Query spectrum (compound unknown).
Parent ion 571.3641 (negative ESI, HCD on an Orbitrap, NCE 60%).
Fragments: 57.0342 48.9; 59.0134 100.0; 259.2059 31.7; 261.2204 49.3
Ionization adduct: [M-H]-. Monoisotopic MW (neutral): 572.3713. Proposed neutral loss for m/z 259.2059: C16H24O6. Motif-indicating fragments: 59.0134 = acetate or sugar cross-ring ion. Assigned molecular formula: C34H52O7. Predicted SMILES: C12CCC3=C(CC(O)C4(C)C(C(C)CCC(=C)C(C)C(=O)O)CCC34C)C1(C)CCC(OC(=O)CC(=O)O)C2(C)C. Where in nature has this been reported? Piptoporus betulinus.
